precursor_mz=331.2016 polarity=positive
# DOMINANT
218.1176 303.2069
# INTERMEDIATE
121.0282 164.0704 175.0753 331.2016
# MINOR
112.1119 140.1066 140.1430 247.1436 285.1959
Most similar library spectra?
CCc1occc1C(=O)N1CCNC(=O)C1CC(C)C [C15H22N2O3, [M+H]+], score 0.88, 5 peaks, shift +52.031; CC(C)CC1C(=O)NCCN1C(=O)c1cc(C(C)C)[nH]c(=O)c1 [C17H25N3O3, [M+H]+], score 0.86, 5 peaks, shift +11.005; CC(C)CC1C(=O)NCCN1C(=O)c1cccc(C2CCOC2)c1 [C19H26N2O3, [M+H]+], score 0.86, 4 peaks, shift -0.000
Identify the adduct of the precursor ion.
[M+H]+
Candidate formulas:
C19H26N2O3 (-0.1 ppm), C16H30ClF3O (+1.8 ppm), C12H26N8OS (-2.1 ppm), C13H27N6O2P (+3.1 ppm); 14 CHNOPSFCl formulas within 5 ppm
Molecular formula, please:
C19H26N2O3
Write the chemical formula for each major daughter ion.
303.2069 C18H27N2O2+; 218.1176 C13H16NO2+; 175.0753 C11H11O2+
Which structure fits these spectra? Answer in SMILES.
CC(C)CC1C(=O)NCCN1C(=O)c1ccc(OCC2CC2)cc1
Which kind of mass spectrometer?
Orbitrap ID-X
Which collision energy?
NCE 20%
